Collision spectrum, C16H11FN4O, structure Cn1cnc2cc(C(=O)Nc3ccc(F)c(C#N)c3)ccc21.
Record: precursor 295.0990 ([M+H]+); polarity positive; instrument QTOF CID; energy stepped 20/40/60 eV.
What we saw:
major, 30-100%: 132.069,295.100 [C16H12FN4O+]. moderate, 5-30%: 131.061. minor, 0-5%: 92.050 [C6H6N+],104.050 [C7H6N+],135.036 [C7H4FN2+].
